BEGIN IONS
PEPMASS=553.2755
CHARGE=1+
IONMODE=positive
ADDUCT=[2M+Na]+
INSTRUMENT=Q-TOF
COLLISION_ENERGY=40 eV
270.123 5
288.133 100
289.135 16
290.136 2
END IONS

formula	C13H19N3O3
fragments	288.133 C13H19N3NaO3+
